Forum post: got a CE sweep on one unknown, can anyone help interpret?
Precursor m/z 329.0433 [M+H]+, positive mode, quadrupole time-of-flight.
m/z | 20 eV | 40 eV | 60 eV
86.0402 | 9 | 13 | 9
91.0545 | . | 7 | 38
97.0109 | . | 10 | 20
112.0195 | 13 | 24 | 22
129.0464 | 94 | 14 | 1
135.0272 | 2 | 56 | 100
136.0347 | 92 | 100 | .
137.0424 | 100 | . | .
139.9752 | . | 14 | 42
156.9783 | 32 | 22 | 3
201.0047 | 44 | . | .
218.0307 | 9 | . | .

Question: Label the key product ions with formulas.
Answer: 139.9752 C6H4S2+; 137.0424 C8H9S+; 129.0464 C5H6FN2O+; 112.0195 C5H3FNO+; 97.0109 C5H5S+; 86.0402 C4H5FN+
Question: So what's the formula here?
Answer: C13H13FN2O3S2
Question: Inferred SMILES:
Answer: CC1CC(NC(=O)c2cc(F)c[nH]2)c2ccsc2S1(=O)=O
Question: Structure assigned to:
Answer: 4-fluoro-N-[(2S,4S)-2-methyl-1,1-dioxo-2H,3H,4H-1lambda6-thieno[2,3-b]thiopyran-4-yl]-1H-pyrrole-2-carboxamide
